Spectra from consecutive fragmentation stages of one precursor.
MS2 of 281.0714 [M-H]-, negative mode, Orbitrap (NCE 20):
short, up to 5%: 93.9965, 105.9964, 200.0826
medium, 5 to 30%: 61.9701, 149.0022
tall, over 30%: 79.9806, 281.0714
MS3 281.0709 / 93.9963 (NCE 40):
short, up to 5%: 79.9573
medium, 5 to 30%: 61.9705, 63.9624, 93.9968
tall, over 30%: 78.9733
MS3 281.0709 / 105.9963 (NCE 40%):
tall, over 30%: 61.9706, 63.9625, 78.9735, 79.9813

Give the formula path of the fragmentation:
C11H13N4O3S-, minus C10H9N3O gives CH4NO2S-
C11H13N4O3S-, minus C9H9N3O gives C2H4NO2S-
1. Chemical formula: C11H14N4O3S
2. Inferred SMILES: Cc1c(C(=O)NCCS(N)(=O)=O)ccc2cncn12
